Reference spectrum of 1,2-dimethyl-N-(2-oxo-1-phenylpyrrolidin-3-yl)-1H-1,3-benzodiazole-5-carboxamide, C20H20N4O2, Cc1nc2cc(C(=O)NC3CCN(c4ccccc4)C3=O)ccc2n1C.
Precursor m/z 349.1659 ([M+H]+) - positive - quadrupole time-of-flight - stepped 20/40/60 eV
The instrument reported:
349.167,0.25
228.113,0.05
216.114,0.23
173.072,1.00
146.084,0.19
145.077,0.28
130.053,0.04
104.050,0.04
CCS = 197.8
